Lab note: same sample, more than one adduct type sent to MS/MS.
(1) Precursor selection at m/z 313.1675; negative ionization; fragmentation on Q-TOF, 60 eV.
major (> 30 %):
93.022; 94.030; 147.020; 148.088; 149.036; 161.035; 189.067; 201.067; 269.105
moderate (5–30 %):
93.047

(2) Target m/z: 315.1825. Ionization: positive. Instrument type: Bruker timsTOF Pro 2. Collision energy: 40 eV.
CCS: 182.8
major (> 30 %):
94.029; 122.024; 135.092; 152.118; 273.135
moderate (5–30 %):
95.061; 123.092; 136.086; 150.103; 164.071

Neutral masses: 314.1748 from 313.1675 as [M-H]-; 314.1752 from 315.1825 as [M+H]+.
{"formula": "C17H22N4O2", "fragments": "from the [M+H]+ precursor, 273.135 C14H17N4O2+, 152.118 C8H14N3+, 135.092 C8H11N2+, 122.024 C6H4NO2+, 94.029 C5H4NO+", "smiles": "CC(C)Oc1cncc(C(=O)N2CCCC(c3ncc[nH]3)C2)c1", "name": "3-[3-(1H-imidazol-2-yl)piperidine-1-carbonyl]-5-(propan-2-yloxy)pyridine"}
